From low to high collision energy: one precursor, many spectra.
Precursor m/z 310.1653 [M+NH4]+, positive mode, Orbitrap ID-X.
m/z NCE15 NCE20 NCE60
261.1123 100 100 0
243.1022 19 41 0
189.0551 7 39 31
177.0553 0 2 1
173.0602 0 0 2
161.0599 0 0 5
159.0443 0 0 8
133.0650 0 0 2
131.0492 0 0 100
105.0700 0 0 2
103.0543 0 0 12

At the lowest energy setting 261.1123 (C15H17O4+) is the base peak; at the highest, 131.0492 (C9H7O+) is.
1. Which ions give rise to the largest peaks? 261.1123 C15H17O4+, 243.1022 C15H15O3+, 189.0551 C11H9O3+, 131.0492 C9H7O+, 103.0543 C8H7+
2. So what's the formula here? C16H20O5
3. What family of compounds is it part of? Coumarins and derivatives
4. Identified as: 8-(2-hydroxy-3-methoxy-3-methylbutyl)-7-methoxychromen-2-one
5. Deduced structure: COc1ccc2ccc(=O)oc2c1CC(O)C(C)(C)OC
